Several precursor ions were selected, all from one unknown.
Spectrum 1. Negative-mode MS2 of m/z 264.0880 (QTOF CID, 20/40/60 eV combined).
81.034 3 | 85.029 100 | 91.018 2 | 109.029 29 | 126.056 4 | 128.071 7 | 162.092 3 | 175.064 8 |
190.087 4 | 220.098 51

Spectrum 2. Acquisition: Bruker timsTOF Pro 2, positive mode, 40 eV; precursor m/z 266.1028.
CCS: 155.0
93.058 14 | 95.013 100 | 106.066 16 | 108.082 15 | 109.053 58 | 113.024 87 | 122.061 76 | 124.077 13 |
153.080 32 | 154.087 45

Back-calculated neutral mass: 265.0953 from 264.0880 as [M-H]-; 265.0955 from 266.1028 as [M+H]+.
Question: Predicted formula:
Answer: C13H15NO5
Question: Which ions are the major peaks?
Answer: from the [M+H]+ precursor, 154.087 C8H12NO2+, 122.061 C7H8NO+, 113.024 C5H5O3+, 109.053 C6H7NO+, 95.013 C5H3O2+
Question: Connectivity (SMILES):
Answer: O=C(O)C1(C(=O)N2CCOC(c3ccco3)C2)CC1
